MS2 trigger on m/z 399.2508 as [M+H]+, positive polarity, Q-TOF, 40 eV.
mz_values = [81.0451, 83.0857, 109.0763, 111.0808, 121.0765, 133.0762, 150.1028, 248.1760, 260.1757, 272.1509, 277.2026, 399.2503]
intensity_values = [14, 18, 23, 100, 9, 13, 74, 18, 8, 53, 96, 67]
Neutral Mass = 398.2430
Candidate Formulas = C21H30N6O2 (+1.3 ppm), C15H35ClN6O4 (+6.8 ppm), C20H37ClF2O3 (+9.0 ppm); 52 CHNOPSFCl formulas within 10 ppm
Formula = C21H30N6O2
Groups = amide; pyrrolidine; imidazole; pyrazole
Smiles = Cn1cncc1C1CN(C(=O)CCc2cn[nH]c2)CC1NC(=O)C1(CCC)CC1
